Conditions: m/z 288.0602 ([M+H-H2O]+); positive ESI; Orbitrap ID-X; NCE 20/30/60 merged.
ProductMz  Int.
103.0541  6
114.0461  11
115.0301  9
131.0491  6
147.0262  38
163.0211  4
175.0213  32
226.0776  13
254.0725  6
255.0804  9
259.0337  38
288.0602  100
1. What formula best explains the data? C14H12FN3O2S
2. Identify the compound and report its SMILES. C(O)(CNc1ncc(F)cn1)c1ccc(-c2ccco2)s1
